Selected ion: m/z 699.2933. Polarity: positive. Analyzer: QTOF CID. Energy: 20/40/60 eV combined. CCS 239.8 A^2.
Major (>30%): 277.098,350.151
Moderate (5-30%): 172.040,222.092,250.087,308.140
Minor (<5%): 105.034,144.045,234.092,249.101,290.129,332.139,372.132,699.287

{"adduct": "[2M+H]+", "formula": "C20H19N3O3", "groups": "amide; benzene ring", "smiles": "CC(=O)N(C)Cc1cccc(NC(=O)c2ncoc2-c2ccccc2)c1"}
